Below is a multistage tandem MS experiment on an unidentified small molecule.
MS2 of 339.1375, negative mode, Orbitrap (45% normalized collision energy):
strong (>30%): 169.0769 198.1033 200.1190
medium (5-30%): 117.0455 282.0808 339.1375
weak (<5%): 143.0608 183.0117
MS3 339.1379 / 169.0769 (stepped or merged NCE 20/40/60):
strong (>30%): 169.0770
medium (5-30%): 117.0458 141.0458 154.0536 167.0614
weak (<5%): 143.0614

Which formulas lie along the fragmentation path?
C19H20ClN4-, minus C8H11ClN2 gives C11H9N2-
Q: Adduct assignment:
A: [M-H]-
Q: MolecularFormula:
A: C19H21ClN4
Q: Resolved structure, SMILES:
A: c1ccc2c(c1)NC(=NCc1cccc(Cl)c1)C1(CCNCC1)N2
Q: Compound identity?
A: Liproxstatin-1
